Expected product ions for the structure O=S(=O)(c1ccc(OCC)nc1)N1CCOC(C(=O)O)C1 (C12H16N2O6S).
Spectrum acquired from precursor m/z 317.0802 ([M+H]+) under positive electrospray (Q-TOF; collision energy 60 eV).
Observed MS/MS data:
66.035:5 68.051:2 76.019:6 77.027:22 78.035:12 79.018:2 82.030:10 83.038:2 84.045:10 86.061:30 94.030:26 95.037:100 107.037:3 110.024:5 112.040:8
CCS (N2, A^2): 165.3
